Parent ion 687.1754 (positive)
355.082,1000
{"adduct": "[2M+Na]+", "neutral_mass": "332.0928", "formula": "C17H17ClN2O3", "precursor_ion": "C34H34Cl2N4NaO6+", "rdbe": "10", "instrument": "Bruker timsTOF Pro 2", "collision_energy": "40 eV", "ccs": "248.7"}
